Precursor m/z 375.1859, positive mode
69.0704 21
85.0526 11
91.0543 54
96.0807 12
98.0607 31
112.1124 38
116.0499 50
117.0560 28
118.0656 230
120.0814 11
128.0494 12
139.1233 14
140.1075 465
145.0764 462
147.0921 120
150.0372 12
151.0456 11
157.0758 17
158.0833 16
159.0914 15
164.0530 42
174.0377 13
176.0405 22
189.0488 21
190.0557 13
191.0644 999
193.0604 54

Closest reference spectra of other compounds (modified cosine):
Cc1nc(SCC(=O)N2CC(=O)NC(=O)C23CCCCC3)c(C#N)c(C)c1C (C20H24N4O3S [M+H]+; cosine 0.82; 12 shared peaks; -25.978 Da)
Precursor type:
[M+H]+
Top-ranked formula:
C19H26N4O2S
Major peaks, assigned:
191.0644 C10H11N2S+; 145.0764 C9H9N2+; 140.1075 C8H14NO+
Which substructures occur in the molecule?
amide; lactam; nitrile; thioether; pyridine
Resolved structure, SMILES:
Cc1nc(SCC(=O)NCCN2CCCCCC2=O)c(C#N)c(C)c1C
Any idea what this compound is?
2-[(3-cyano-4,5,6-trimethylpyridin-2-yl)sulfanyl]-N-[2-(2-oxoazepan-1-yl)ethyl]acetamide
Instrument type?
Bruker timsTOF Pro 2
Which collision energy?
60 eV
CCS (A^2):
197.5
